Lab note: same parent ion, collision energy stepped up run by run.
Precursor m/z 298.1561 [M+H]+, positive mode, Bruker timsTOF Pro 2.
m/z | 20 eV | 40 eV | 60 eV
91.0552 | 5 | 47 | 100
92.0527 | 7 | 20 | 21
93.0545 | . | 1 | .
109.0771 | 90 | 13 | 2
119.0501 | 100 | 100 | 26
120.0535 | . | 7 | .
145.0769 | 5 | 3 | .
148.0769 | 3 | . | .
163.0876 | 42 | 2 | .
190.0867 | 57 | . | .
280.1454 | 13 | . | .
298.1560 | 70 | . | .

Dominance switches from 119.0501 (C8H7O+) to 91.0552 (C7H7+) across the collision energy range.
Fragments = 280.1454 C17H18N3O+, 190.0867 C11H12NO2+, 163.0876 C9H11N2O+, 119.0501 C8H7O+, 109.0771 C6H9N2+, 91.0552 C7H7+
Formula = C17H19N3O2
Smiles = Cc1ccccc1C(=O)NCCC(=O)NCc1ccccn1
